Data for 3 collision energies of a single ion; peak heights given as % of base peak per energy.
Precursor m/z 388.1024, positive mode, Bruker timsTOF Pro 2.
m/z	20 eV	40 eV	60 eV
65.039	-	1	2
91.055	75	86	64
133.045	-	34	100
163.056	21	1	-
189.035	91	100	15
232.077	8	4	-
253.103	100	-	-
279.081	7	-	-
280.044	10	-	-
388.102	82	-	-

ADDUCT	[M+H]+
FORMULA	C20H18FNO4S
SMILES	O=C(NCCS(=O)(=O)Cc1ccccc1)c1ccc(-c2ccccc2F)o1
NAME	5-(2-fluorophenyl)-N-(2-phenylmethanesulfonylethyl)furan-2-carboxamide
